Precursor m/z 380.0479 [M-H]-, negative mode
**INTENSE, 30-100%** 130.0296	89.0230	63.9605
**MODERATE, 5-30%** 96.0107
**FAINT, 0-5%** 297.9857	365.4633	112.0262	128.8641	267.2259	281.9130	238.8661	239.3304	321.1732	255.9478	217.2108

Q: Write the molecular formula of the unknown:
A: C16H16ClN3O4S
Q: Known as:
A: 3-{1-[1-(3-chlorophenyl)-4-hydroxy-1H-pyrazole-3-carbonyl]azetidin-3-yl}-1lambda6-thietane-1,1-dione
Q: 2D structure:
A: O=C(c1nn(-c2cccc(Cl)c2)cc1O)N1CC(C2CS(=O)(=O)C2)C1
Q: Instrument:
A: Bruker timsTOF Pro 2
Q: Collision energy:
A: 60 eV
Q: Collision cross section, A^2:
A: 214.2
